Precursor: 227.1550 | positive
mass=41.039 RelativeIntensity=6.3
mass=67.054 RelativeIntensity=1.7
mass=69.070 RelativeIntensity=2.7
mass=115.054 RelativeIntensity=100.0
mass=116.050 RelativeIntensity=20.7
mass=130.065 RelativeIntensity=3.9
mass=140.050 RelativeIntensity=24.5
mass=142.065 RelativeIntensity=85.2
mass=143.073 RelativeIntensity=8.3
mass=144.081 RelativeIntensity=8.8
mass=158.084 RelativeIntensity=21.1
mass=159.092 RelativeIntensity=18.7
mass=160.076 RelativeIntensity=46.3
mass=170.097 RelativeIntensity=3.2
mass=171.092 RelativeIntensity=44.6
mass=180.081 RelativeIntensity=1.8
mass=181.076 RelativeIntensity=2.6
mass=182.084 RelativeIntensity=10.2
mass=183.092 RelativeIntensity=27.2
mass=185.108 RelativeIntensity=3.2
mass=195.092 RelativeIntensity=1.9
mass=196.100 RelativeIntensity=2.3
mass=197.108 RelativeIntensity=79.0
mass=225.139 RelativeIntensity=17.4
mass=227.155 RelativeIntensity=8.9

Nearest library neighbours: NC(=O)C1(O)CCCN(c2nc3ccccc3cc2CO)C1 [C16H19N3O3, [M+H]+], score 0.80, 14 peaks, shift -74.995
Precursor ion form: [M+H]+
Formulas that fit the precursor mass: C12H19FN2O (-1.8 ppm), C15H18N2 (+3.2 ppm), C14H23Cl (-4.9 ppm), C5H16F2N8 (+5.0 ppm)
Formula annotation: C15H18N2
What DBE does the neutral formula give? 8
Chemotaxonomic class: Aminoquinolines and derivatives
SMILES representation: Cc1cc(N2CCCCC2)nc2ccccc12
MS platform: Orbitrap ID-X
Energy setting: NCE 75%
